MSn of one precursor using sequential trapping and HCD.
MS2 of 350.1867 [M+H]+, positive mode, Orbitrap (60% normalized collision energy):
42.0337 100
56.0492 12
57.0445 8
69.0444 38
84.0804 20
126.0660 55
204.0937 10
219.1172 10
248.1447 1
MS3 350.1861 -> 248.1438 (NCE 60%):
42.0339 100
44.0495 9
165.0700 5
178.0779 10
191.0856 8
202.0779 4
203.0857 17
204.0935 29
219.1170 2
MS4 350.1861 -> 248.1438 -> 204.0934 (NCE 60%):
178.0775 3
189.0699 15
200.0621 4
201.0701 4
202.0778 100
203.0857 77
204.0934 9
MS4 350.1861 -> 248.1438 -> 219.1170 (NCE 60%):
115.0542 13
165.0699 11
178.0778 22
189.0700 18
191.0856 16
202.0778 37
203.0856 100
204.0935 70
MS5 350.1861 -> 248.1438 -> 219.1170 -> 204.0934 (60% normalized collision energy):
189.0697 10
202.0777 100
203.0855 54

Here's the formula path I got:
C21H24N3O2+ -(C3H6N2O2)-> C18H18N+ -(C2H6N)-> C16H12+
C21H24N3O2+ -(C3H6N2O2)-> C18H18N+ -(CH3N)-> C17H15+ -(CH3)-> C16H12+
Formula: C21H23N3O2
Smiles: Cc1noc(CN2CCC(O)(c3ccc(-c4ccccc4)cc3)CC2)n1
